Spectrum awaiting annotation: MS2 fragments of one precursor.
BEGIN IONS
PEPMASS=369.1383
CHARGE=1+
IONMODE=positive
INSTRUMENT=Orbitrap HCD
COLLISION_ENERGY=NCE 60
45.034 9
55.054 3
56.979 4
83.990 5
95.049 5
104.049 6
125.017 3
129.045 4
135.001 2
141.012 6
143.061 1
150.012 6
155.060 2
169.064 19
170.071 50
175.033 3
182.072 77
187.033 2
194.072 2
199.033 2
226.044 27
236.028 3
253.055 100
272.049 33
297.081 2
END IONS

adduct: [M+H]+
neutral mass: 368.1307
precursor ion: C19H21N4O2S+
fragments: 272.049 C13H10N3O2S+, 253.055 C13H9N4S+, 226.044 C12H8N3S+, 150.012 C6H4N3S+, 141.012 C5H5N2OS+, 95.049 C6H7O+, 83.990 C3H2NS+, 45.034 C2H5O+
formula: C19H20N4O2S
rdbe: 12
groups: amide, benzene ring, morpholine, pyrazole, thiazole
smiles: CC1(C)COCCN1C(=O)c1csc(-c2cnn(-c3ccccc3)c2)n1
